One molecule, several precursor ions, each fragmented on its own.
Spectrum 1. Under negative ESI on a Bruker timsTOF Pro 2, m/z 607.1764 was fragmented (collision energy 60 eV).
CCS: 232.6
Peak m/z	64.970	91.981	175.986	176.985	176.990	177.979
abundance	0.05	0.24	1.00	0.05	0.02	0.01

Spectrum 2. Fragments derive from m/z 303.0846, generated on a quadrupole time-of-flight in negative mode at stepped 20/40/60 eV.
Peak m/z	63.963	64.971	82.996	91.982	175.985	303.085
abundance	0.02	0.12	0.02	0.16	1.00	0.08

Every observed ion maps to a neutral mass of 304.0918 from 607.1764 as [2M-H]-; 304.0919 from 303.0846 as [M-H]-.
Question: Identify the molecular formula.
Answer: C12H20N2O3S2
Question: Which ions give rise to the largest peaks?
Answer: from the [2M-H]- precursor, 175.986 C5H6NO2S2-, 91.981 CH2NO2S-, 64.970 HO2S-
Question: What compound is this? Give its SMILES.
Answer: CNS(=O)(=O)c1csc(C(=O)NC(C)C(C)(C)C)c1
